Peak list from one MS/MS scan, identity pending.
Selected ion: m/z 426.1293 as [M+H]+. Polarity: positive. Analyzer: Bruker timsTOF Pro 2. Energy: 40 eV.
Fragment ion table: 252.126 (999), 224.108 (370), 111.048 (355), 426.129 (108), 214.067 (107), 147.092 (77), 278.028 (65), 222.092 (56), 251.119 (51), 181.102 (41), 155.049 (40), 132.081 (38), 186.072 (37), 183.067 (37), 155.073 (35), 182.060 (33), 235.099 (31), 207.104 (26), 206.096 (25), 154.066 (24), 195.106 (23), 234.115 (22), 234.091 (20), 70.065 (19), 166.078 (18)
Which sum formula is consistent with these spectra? C22H20FN3O3S
Connectivity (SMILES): O=C(c1cccc(S(=O)(=O)Nc2ccccc2F)c1)N1CCCC1c1cccnc1
Any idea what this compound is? N-(2-fluorophenyl)-3-[2-(pyridin-3-yl)pyrrolidine-1-carbonyl]benzene-1-sulfonamide
